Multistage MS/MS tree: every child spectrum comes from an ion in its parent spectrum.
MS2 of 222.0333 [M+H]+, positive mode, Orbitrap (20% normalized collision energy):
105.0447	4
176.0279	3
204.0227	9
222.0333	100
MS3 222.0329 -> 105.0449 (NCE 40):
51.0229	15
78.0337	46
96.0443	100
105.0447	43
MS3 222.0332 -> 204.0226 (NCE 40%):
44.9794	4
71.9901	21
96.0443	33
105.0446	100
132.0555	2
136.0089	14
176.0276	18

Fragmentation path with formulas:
C9H8N3O2S+ -(H2O)-> C9H6N3OS+
Formula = C9H7N3O2S
Smiles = O=C(O)c1csc(Nc2ccccn2)n1
